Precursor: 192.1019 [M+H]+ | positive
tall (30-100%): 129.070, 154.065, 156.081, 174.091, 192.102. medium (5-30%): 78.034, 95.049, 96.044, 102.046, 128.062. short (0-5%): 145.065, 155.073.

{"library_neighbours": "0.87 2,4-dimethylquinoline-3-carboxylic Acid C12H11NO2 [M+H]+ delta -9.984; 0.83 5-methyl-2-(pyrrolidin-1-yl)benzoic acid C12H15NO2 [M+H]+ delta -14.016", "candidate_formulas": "C11H13NO2 (0.0 ppm), C6H14ClN5 (+4.5 ppm)", "formula": "C11H13NO2", "fragments": "174.091 C11H12NO+; 156.081 C11H10N+; 155.073 C11H9N+; 145.065 C10H9O+; 129.070 C10H9+; 128.062 C10H8+; 102.046 C8H6+; 95.049 C6H7O+", "neutral_losses": "H2O (water) to 174.091; H4O2 (two waters) to 156.081", "smiles": "O=C(O)c1ccccc1N1CCCC1", "instrument": "Orbitrap ID-X, MSn scans merged into one pseudo-MS2", "collision_energy": "merged NCE 20/30/40/60"}
